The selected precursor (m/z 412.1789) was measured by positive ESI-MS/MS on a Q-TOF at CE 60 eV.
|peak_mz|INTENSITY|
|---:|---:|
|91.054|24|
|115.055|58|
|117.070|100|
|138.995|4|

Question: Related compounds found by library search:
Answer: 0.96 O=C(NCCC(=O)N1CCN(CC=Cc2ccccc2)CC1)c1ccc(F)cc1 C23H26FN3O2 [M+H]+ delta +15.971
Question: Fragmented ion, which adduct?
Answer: [M+H]+
Question: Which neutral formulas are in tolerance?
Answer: C23H26ClN3O2 (+0.7 ppm), C13H23F6N5O3 (+2.7 ppm), C16H31ClFN5S2 (+5.5 ppm); 114 CHNOPSFCl formulas within 10 ppm
Question: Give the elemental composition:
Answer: C23H26ClN3O2
Question: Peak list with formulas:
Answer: 117.070 C9H9+, 115.055 C9H7+, 91.054 C7H7+
Question: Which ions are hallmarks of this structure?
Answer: 91.054 = benzyl/tropylium
Question: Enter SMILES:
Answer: O=C(NCCC(=O)N1CCN(CC=Cc2ccccc2)CC1)c1ccc(Cl)cc1
